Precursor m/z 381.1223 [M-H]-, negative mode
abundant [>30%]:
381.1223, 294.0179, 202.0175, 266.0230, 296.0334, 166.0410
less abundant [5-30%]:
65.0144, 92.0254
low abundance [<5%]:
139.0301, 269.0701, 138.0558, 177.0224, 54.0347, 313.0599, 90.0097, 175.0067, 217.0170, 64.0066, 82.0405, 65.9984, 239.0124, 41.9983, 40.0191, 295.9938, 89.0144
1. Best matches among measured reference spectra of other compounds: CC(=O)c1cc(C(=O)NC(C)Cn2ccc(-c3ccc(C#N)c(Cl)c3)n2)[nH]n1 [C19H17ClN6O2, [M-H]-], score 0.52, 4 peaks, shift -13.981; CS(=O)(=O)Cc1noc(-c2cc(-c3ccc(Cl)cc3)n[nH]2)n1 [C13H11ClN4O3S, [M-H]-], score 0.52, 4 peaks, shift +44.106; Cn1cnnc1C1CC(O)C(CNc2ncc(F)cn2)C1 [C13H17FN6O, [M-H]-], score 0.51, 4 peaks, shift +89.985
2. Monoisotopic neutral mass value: 382.1309
3. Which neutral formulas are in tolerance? C14H19ClF4N6 (0.0 ppm), C11H20ClF5N6O (-3.0 ppm), C19H19ClN6O (-3.4 ppm), C12H23F4N2O5P (+3.9 ppm), C9H22ClF3N8OS (+4.7 ppm); 69 CHNOPSFCl formulas within 5 ppm
4. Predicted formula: C19H19ClN6O
5. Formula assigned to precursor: C19H18ClN6O-
6. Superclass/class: Organoheterocyclic compounds > Isoquinolines and derivatives
7. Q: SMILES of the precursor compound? CC(CN(C)C)Oc1nc(Nc2cc3cccc(Cl)c3cn2)cnc1C#N
8. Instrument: Orbitrap ID-X, MSn scans merged into one pseudo-MS2
9. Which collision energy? NCE 20/40/45/60 merged
